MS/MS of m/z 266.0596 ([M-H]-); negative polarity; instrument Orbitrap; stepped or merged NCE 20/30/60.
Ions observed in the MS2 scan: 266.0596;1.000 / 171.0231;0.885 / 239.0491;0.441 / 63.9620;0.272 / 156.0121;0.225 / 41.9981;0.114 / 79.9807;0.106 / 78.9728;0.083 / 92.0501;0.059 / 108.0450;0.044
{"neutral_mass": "267.0678", "formula": "C11H13N3O3S", "fragments": "239.0491 C10H11N2O3S-, 171.0231 C6H7N2O2S-, 156.0121 C6H6NO2S-, 92.0501 C6H6N-, 79.9807 H2NO2S-, 78.9728 HNO2S-, 63.9620 O2S-", "neutral_losses": "CHN (hydrogen cyanide) to 239.0491", "class": "Benzenesulfonamides", "smiles": "Cc1noc(NS(=O)(=O)c2ccc(N)cc2)c1C", "name": "sulfisoxazole"}
